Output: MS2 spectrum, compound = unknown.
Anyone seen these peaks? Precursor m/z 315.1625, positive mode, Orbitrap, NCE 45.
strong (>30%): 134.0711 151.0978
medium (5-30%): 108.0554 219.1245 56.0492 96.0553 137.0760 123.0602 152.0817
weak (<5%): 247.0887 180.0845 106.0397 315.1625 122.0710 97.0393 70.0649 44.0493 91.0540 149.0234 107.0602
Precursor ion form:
[M+H]+
Monoisotopic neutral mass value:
314.1543
Which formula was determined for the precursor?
C17H20FN4O+
Major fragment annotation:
151.0978 C7H11N4+, 137.0760 C9H10F+, 134.0711 C7H8N3+, 123.0602 C8H8F+, 108.0554 C5H6N3+, 106.0397 C5H4N3+, 96.0553 C4H6N3+, 56.0492 C3H6N+
Propose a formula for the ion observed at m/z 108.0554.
C5H6N3+
Loss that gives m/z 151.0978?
C10H9FO
Proposed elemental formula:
C17H19FN4O
double_bond_equivalents:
10
What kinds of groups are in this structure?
amide; benzene ring; pyrimidine; aryl fluoride
In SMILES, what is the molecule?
Cc1ccc(CCC(=O)N2CC(Nc3ncccn3)C2)cc1F
